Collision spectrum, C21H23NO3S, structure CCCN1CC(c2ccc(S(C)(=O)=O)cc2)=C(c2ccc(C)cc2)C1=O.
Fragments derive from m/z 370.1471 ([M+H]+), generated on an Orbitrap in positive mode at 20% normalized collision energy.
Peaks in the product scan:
264.0622	63
278.0841	106 <C14H16NO3S+>
370.1463	1000 <C21H24NO3S+>
